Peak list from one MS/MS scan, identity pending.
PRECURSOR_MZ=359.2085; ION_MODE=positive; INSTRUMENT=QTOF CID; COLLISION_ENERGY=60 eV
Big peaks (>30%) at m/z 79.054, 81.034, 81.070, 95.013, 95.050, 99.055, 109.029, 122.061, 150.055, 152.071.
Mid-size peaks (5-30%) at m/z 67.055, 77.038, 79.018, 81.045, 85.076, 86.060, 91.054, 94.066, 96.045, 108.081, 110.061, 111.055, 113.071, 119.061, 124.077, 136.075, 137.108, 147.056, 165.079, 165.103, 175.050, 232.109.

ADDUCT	[M+H]+
FORMULA	C19H26N4O3
SMILES	CN1CCN(C(=O)c2ccc(Cn3cccn3)o2)CCC12CCOCC2
NAME	7-methyl-10-{5-[(1H-pyrazol-1-yl)methyl]furan-2-carbonyl}-3-oxa-7,10-diazaspiro[5.6]dodecane
